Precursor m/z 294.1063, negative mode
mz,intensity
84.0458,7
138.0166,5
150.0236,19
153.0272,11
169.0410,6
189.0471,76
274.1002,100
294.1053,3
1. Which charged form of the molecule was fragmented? [M-H]-
2. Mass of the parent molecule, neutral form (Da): 295.1132
3. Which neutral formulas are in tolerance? C14H15F2N3O2 (+1.2 ppm), C17H17N3S (-2.5 ppm), C14H18FN3OS (-6.4 ppm), C20H13N3 (+8.9 ppm); 27 CHNOPSFCl formulas within 10 ppm
4. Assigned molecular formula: C14H15F2N3O2
5. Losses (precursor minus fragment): FH (hydrogen fluoride) to 274.1002
6. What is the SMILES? N#Cc1cc(F)c(NCC(O)CN2CCCC2=O)c(F)c1
7. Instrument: Bruker timsTOF Pro 2
8. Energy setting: 20 eV
9. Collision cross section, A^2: 166.0
